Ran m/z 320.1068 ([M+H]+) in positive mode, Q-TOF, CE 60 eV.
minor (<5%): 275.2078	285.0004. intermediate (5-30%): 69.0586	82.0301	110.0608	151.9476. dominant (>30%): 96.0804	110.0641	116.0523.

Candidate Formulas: C10H20F2NO6P (-0.3 ppm), C15H17N3O3S (+1.4 ppm), C11H13N9OS (+9.9 ppm); 60 CHNOPSFCl formulas within 10 ppm
Formula: C15H17N3O3S
Groups: lactam; nitrile; sulfonamide; benzene ring; piperidine
Smiles: Cc1cc(S(=O)(=O)N2CCCC3C(=O)NCC32)ccc1C#N
Name: 4-{[(4aR,7aS)-5-oxo-octahydro-1H-pyrrolo[3,4-b]pyridin-1-yl]sulfonyl}-2-methylbenzonitrile
